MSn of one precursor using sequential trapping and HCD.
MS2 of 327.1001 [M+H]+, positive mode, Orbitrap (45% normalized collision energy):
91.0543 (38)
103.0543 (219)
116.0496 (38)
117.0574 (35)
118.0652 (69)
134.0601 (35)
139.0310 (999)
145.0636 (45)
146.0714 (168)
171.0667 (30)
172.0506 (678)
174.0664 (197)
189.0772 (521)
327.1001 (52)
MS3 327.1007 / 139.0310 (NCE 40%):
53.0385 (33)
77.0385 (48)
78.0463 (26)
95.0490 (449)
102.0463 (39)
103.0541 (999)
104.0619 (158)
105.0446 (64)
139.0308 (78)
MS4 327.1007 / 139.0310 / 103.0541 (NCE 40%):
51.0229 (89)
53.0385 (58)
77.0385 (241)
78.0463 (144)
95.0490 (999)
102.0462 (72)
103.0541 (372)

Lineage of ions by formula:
C17H16ClN4O+, minus C9H8N4O gives C8H8Cl+, minus ClH gives C8H7+
Elemental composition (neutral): C17H15ClN4O
SMILES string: CC(NC(=O)c1cn[nH]c1-c1cccnc1)c1ccc(Cl)cc1
